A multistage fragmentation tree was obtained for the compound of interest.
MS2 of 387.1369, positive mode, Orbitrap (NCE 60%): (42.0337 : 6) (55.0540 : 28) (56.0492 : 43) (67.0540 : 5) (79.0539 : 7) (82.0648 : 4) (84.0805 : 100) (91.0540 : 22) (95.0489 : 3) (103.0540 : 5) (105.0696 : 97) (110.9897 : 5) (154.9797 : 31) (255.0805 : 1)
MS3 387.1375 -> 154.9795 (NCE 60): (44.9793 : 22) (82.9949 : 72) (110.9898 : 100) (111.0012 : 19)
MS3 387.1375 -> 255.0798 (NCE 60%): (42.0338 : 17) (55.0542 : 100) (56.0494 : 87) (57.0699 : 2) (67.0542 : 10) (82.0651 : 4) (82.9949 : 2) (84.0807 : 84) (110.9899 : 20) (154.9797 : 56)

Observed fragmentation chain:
C20H23N2O4S+ -(C14H20N2O)-> C6H3O3S+
C20H23N2O4S+ -(C9H8O)-> C11H15N2O3S+
1. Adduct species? [M+H]+
2. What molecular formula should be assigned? C20H22N2O4S
3. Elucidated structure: O=C(O)c1ccc(C(=O)NC2CCN(C(=O)CCc3ccccc3)CC2)s1
